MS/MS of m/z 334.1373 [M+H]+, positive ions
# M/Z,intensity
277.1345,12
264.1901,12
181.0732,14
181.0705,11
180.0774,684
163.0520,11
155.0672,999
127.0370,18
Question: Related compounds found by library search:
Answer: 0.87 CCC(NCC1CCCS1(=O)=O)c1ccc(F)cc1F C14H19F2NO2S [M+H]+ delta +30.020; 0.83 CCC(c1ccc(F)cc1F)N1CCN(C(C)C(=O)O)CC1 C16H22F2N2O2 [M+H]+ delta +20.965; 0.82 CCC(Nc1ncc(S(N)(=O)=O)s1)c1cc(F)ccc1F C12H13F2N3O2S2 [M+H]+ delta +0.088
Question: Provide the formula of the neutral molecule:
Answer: C17H17F2N3O2
Question: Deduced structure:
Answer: c1(C2CC2)nc(C(=O)NC(C)(C)c2ccc(F)c(F)c2)cc(=O)[nH]1
Question: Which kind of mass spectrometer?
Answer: Bruker timsTOF Pro 2
Question: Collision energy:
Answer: 20 eV
Question: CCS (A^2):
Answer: 184.4
